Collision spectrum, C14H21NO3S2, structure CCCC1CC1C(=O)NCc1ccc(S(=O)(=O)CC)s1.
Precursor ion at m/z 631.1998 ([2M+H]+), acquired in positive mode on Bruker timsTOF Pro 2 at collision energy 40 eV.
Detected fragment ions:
<moz>83.0867 111.0815 112.0219 113.0068 140.1082 189.0044 316.1046</moz>
<i>0.04 0.93 0.04 0.06 0.11 0.37 1.00</i>
<annotation>"C6H11+" "C7H11O+" "C5H6NS+" "" "C8H14NO+" "C7H9O2S2+" "C14H22NO3S2+"</annotation>
CCS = 234.0
